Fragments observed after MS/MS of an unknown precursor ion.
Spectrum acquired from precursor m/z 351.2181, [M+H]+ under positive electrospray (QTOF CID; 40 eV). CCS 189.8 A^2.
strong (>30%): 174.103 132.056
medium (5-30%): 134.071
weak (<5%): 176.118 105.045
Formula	C21H26N4O
Name	{[(2S,3R)-2-phenyloxolan-3-yl]methyl}({[1-(propan-2-yl)-1H-pyrazolo[3,4-b]pyridin-5-yl]methyl})amine
Smiles	CC(C)n1ncc2cc(CNCC3CCOC3c3ccccc3)cnc21
